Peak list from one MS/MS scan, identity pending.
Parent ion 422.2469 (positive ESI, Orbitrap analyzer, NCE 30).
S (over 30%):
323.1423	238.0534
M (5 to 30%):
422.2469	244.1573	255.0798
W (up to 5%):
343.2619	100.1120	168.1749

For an [M+H]+ ion, the uncharged species has mass 422.2469 - 1.0073 = 421.2396 Da.
Formula: C22H35N3O3S, -0.7 ppm, RDBE 7 (one of 31 candidates at 5 ppm).
Taking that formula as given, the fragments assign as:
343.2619 C21H33N3O+, loss of CH3O2S
323.1423 C16H23N2O3S+, loss of C6H13N
255.0798 C11H15N2O3S+, loss of C11H21N
244.1573 C15H20N2O+, loss of C7H16NO2S
238.0534 C11H12NO3S+, loss of C11H24N2
100.1120 C6H14N+, loss of C16H22N2O3S
Substructure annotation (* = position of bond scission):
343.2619 *N1CCCc2cc(C(=O)NCC(C(C)C)N3CCC(C)CC3)ccc21
323.1423 *C(CNC(=O)c1ccc2c(c1)CCCN2S(C)(=O)=O)C(C)C
255.0798 *NC(=O)c1ccc2c(c1)CCCN2S(C)(=O)=O
244.1573 *C(CNC(=O)c1ccc2c(c1)CCCN2*)C(C)C
Pretty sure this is CC1CCN(C(CNC(=O)c2ccc3c(c2)CCCN3S(C)(=O)=O)C(C)C)CC1 - formula checks out as C22H35N3O3S.
Some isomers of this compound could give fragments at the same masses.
